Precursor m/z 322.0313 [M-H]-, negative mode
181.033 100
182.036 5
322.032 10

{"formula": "C15H14ClNO3S", "fragments": "181.033 C9H9O2S-", "name": "N-(2-chloro-6-hydroxyphenyl)-2,3-dihydro-1H-indene-5-sulfonamide", "smiles": "O=S(=O)(Nc1c(O)cccc1Cl)c1ccc2c(c1)CCC2", "instrument": "Bruker timsTOF Pro 2", "collision_energy": "20 eV", "ccs": "168.9"}
